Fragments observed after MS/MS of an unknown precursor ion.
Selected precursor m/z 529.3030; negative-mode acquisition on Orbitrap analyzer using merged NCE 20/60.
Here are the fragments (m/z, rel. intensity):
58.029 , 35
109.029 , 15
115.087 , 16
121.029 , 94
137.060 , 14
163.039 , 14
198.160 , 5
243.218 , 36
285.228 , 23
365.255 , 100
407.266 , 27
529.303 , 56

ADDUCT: [M-H]-
FORMULA: C28H42N4O6
SMILES: O=C(CCc1ccc(O)c(O)c1)NCCCNCCCCNCCCNC(=O)CCc1ccc(O)c(O)c1
NAME: Kukoamine A
